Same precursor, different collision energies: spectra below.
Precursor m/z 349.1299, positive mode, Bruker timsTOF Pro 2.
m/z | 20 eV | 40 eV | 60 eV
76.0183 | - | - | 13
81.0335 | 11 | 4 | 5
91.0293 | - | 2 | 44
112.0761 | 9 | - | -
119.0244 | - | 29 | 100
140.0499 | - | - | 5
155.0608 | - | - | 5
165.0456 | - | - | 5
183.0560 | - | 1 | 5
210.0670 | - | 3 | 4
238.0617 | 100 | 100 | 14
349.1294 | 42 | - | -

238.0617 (C13H8N3O2+) rules the low-energy spectrum, and 119.0244 (C6H3N2O+) rules the high-energy one.
- Identify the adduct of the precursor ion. [M+H]+
- What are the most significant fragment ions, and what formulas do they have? 238.0617 C13H8N3O2+, 119.0244 C6H3N2O+, 91.0293 C5H3N2+, 81.0335 C5H5O+, 76.0183 C5H2N+
- What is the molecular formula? C19H16N4O3
- Structure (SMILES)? CN(Cc1ccco1)C(=O)Nc1ccc(Oc2cccc(C#N)c2)nc1
